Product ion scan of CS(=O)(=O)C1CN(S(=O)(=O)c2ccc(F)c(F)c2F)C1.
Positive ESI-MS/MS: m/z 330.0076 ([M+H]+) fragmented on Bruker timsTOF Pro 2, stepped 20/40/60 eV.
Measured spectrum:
81.0135	302
107.0140	37
119.0107	251
131.0106	872
145.0255	71
147.0057	613
159.0166	344
159.0425	56
178.9772	51
186.0521	49
194.9724	999
196.9683	49
197.9897	31
223.9991	428
225.9948	23
250.0144	640
252.0117	23
330.0079	163
